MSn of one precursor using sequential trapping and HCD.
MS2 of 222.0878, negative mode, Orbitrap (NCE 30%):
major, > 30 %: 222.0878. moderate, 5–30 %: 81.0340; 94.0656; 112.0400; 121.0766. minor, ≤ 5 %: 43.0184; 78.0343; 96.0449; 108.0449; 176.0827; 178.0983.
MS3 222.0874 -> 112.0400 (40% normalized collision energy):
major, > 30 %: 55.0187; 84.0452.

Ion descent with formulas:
C10H12N3O3- -(C5H6N2O)-> C5H6NO2-
Which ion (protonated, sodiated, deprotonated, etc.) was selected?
[M-H]-
Which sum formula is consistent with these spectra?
C10H13N3O3
Give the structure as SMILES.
CN1C(=O)CC(C(=O)O)C1c1cnn(C)c1
